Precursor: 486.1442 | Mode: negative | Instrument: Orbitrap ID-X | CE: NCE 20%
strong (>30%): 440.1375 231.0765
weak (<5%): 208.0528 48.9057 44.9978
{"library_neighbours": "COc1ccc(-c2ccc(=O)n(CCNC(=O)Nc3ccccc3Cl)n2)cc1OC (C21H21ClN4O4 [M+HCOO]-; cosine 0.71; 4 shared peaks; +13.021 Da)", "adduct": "[M+HCOO]-", "neutral_mass": "441.1455", "formula": "C23H24ClN3O4", "fragments": "440.1375 C23H23ClN3O4-; 231.0765 C12H11N2O3-; 208.0528 C11H11ClNO-", "neutral_losses": "CH2O2 (formic acid from the adduct) to 440.1375", "smiles": "COc1ccc(-c2ccc(=O)n(CCCC(=O)Nc3cccc(Cl)c3C)n2)cc1OC"}
